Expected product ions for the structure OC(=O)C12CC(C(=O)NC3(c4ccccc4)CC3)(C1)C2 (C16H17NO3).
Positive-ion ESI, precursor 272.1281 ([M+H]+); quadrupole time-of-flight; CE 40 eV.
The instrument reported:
134.096 100
83.049 59
65.038 32
67.054 29
117.070 15
93.034 15
111.044 12
115.056 7
116.061 5
170.096 4
104.051 4
129.070 3
123.033 2
